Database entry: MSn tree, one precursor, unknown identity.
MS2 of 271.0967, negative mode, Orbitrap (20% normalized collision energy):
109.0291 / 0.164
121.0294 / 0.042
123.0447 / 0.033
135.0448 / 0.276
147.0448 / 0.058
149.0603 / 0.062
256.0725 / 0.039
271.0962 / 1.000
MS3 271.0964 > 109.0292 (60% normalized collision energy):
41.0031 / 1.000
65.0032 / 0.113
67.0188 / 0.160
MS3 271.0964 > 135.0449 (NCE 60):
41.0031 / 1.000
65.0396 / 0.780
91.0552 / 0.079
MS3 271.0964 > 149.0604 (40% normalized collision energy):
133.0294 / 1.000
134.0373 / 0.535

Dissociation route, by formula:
C16H15O4- -(C10H10O2)-> C6H5O2-
C16H15O4- -(C8H8O2)-> C8H7O2-
C16H15O4- -(C7H6O2)-> C9H9O2-
1. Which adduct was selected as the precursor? [M-H]-
2. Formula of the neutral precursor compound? C16H16O4
3. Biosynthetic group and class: Shikimates and Phenylpropanoids / Isoflavonoids / Isoflavanones
4. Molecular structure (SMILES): COc1ccc(C2COc3cc(O)ccc3C2)c(O)c1
5. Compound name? (-)-Vestitol
